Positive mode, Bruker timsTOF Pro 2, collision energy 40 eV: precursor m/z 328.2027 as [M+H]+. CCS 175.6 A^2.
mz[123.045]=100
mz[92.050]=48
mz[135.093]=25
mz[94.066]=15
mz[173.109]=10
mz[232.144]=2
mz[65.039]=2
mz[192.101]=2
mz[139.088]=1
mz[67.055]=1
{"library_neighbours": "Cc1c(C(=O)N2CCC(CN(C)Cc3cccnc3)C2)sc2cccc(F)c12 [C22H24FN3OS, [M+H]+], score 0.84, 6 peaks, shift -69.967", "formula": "C19H25N3O2", "precursor_ion": "C19H26N3O2+", "fragments": "173.109 C11H13N2+, 135.093 C8H11N2+, 123.045 C7H7O2+, 94.066 C6H8N+, 92.050 C6H6N+", "groups": "amide, tertiary amine, pyridine, pyrrolidine, furan", "smiles": "Cc1cc(C)c(C(=O)N2CCC(CN(C)Cc3cccnc3)C2)o1", "name": "{[1-(3,5-dimethylfuran-2-carbonyl)pyrrolidin-3-yl]methyl}(methyl)[(pyridin-3-yl)methyl]amine"}
